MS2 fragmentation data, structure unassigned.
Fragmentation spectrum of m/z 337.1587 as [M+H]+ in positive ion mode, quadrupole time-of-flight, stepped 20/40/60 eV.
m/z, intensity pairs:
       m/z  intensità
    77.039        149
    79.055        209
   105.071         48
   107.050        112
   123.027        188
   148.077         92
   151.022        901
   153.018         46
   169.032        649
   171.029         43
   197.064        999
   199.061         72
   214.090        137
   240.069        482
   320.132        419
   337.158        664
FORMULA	C17H24N2O3S
GROUPS	amide, sulfone, primary amine, benzene ring
SMILES	CCS(=O)(=O)c1ccccc1CCNC(=O)C1CC(N)C2CC12
